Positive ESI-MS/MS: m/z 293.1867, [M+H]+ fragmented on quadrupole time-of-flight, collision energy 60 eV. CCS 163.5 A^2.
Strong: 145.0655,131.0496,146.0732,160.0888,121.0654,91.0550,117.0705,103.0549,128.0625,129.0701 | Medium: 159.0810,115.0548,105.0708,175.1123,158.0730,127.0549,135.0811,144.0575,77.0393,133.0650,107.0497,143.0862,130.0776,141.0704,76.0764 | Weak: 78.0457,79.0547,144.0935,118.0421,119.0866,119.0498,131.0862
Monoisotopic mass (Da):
292.1787
Molecular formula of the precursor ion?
C16H25N2O3+
Label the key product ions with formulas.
160.0888 C11H12O+; 146.0732 C10H10O+; 145.0655 C10H9O+; 131.0496 C9H7O+; 121.0654 C8H9O+
What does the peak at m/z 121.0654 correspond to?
C8H9O+
What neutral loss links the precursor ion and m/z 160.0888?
C5H13N2O2
Which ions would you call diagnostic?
91.0550 = benzyl/tropylium
Neutral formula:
C16H24N2O3
What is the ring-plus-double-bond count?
6
What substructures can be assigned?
alcohol; methoxy; urea; benzene ring
Common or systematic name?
3-(1-hydroxypropan-2-yl)-1-[(6-methoxy-1,2,3,4-tetrahydronaphthalen-1-yl)methyl]urea
What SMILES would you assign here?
COc1ccc2c(c1)CCCC2CNC(=O)NC(C)CO
